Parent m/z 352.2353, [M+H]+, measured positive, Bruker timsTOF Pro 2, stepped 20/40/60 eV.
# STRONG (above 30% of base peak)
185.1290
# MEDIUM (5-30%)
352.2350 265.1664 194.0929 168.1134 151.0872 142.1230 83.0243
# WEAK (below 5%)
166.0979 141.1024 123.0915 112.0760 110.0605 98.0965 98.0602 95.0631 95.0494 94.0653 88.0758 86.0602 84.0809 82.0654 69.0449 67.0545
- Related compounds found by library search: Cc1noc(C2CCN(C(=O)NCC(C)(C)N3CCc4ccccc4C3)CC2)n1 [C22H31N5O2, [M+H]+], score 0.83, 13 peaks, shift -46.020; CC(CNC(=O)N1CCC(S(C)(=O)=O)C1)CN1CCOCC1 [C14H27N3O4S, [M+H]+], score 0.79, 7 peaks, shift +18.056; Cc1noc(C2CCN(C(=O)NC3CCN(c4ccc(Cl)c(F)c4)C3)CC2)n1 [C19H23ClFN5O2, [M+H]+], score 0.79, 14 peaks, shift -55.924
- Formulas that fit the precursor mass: C16H34ClN3O3 (-2.4 ppm), C17H29N5O3 (+2.8 ppm), C17H37NO2S2 (+4.1 ppm), C14H31ClFN7 (-9.5 ppm); 17 CHNOPSFCl formulas within 10 ppm
- State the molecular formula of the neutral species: C17H29N5O3
- What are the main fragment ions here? 265.1664 C13H21N4O2+, 194.0929 C9H12N3O2+, 185.1290 C9H17N2O2+, 151.0872 C8H11N2O+, 142.1230 C8H16NO+
- Canonical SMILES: Cc1noc(C2CCN(C(=O)NC(C)C(C)N3CCOCC3)CC2)n1
